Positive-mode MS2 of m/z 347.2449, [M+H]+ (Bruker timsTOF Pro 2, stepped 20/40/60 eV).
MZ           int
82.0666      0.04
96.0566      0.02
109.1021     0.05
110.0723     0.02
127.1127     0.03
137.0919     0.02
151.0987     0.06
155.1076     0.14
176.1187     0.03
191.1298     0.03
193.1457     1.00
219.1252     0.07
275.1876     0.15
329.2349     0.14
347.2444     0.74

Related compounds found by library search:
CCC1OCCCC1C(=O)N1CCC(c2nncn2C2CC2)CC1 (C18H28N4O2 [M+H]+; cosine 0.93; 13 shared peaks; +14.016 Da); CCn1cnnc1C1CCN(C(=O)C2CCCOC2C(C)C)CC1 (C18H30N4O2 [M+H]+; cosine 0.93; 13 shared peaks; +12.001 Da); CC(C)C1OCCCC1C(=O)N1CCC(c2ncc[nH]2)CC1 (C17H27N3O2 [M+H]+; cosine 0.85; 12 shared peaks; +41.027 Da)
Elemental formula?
C19H30N4O2
Main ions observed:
275.1876 C15H23N4O+; 193.1457 C10H17N4+; 155.1076 C9H15O2+
If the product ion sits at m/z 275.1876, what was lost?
C4H8O
Which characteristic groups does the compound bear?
amide; piperidine
Deduced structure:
CC(C)C1OCCCC1C(=O)N1CCC(c2nncn2C2CC2)CC1
Which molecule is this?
4-(4-cyclopropyl-4H-1,2,4-triazol-3-yl)-1-[2-(propan-2-yl)oxane-3-carbonyl]piperidine
